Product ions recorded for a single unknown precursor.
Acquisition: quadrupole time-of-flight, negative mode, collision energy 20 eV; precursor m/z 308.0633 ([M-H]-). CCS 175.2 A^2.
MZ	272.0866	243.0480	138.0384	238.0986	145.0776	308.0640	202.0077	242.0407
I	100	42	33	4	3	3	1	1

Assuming [M-H]-, subtracting the adduct gives 308.0633 + 1.0073 = 309.0706 Da for the neutral.
Accurate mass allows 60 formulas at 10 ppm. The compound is C14H16ClN3OS (+1.0 ppm, 8 rings plus double bonds).
Taking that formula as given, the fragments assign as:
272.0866 C14H14N3OS-, loss of hydrogen chloride (ClH)
243.0480 C12H9N3OS-, loss of C2H6Cl
138.0384 C7H8NS-, loss of C7H7ClN2O
Rough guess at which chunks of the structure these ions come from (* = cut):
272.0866 *c1ccc(CN(CC)C(=O)c2cc(C3CC3)[nH]n2)s1
243.0480 *c1ccc(CN(*)C(=O)c2cc(C3CC3)[nH]n2)s1
138.0384 *c1ccc(CN(*)CC)s1
It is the C14H16ClN3OS compound drawn as C(=O)(c1cc(C2CC2)[nH]n1)N(CC)Cc1ccc(Cl)s1.
